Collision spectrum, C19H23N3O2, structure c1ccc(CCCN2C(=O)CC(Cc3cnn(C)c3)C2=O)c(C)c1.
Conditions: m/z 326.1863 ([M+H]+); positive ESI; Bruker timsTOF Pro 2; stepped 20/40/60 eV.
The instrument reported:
326.187|100 C19H24N3O2+,95.060|71 C5H7N2+,105.070|17 C8H9+,149.071|8 C8H9N2O+,234.124|4 C12H16N3O2+,121.076|4 C7H9N2+
Collision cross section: 169.1
